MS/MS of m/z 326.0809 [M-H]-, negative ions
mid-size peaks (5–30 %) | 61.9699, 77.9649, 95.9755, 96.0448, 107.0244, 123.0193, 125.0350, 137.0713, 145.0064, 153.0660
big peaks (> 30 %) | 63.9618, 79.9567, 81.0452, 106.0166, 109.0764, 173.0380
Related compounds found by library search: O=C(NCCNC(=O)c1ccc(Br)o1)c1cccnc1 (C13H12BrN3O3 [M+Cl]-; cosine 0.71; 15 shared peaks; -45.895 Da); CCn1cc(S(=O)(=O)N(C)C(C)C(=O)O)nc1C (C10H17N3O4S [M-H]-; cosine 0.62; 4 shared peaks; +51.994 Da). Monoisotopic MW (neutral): 327.0889. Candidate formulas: C16H14ClN5O (-1.6 ppm), C13H17N3O5S (-2.2 ppm), C8H16Cl2FN9 (-2.4 ppm), C10H19Cl2F4N3 (-3.2 ppm), C17H9N7O (+4.0 ppm); 33 CHNOPSFCl formulas within 5 ppm. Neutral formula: C13H17N3O5S. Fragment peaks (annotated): 173.0380 C6H9N2O2S-, 153.0660 C7H9N2O2-, 109.0764 C6H9N2-, 96.0448 C5H6NO-, 79.9567 O3S-, 77.9649 NO2S-, 63.9618 O2S-, 61.9699 NOS-. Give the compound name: (3,5-DIMETHYL-4-ISOXAZOLYL)METHYL 2-ETHYL-5-METHYL-2H-1,2,6-THIADIAZINE-4-CARBOXYLATE 1,1-DIOXIDE. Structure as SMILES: CCN1C=C(C(=O)OCc2c(C)noc2C)C(C)=NS1(=O)=O. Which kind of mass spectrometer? Orbitrap ID-X. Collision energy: 60% (normalized).
